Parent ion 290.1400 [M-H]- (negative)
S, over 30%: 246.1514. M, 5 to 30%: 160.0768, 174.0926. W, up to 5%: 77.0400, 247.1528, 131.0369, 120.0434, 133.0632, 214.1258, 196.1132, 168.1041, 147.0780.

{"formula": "C16H21NO4", "smiles": "COC1C(C)C(NC(=O)c2cccc(C(=O)O)c2)C1(C)C", "name": "3-[(3-methoxy-2,2,4-trimethylcyclobutyl)carbamoyl]benzoic acid", "instrument": "Bruker timsTOF Pro 2", "collision_energy": "40 eV", "ccs": "183.2"}
